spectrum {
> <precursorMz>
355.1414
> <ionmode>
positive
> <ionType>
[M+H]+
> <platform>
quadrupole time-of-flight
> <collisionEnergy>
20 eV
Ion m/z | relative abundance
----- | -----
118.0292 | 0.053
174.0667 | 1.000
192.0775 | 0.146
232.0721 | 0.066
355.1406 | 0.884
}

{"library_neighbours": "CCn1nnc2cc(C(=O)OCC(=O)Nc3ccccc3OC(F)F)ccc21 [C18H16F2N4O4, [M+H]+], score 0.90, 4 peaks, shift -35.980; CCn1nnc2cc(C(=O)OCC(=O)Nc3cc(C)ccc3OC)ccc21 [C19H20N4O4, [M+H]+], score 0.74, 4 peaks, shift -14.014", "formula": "C18H18N4O4", "smiles": "CCn1nnc2cc(C(=O)OCC(=O)Nc3ccc(OC)cc3)ccc21", "name": "[(4-methoxyphenyl)carbamoyl]methyl 1-ethyl-1H-1,2,3-benzotriazole-5-carboxylate"}
